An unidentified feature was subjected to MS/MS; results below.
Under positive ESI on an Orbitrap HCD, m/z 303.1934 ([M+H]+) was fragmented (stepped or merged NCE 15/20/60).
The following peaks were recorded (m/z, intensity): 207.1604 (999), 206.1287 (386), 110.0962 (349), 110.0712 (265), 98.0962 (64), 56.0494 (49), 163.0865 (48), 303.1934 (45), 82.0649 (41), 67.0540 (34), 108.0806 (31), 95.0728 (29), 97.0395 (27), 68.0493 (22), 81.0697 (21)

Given [M+H]+, one obtains M = 303.1934 - 1.0073 = 302.1861 Da.
5 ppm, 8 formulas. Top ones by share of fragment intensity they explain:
C7H24ClFN10 +1.1 ppm, 45%
C12H23FN6O2 -1.7 ppm, 82%
C15H22N6O +2.0 ppm, 100%
C13H27N4O2P -3.4 ppm, 82%
The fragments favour C15H22N6O (+2.0 ppm; RDBE 8).
Reading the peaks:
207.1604 C11H19N4+, loss of C4H4N2O
206.1287 C11H16N3O+, loss of C4H7N3
110.0962 C7H12N+, loss of C8H11N5O
110.0712 C5H8N3+, loss of C10H15N3O
98.0962 C6H12N+, loss of C9H11N5O
Hence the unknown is Cc1nnc(CN2CCC(COc3ncccn3)CC2)n1C, corresponding to C15H22N6O.
